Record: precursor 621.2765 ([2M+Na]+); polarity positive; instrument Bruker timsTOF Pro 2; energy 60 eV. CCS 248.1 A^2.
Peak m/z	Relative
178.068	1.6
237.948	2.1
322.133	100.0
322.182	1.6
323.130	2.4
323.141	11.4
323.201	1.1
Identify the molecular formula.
C17H18FN3O
Q: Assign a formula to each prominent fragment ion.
322.133 C17H18FN3NaO+
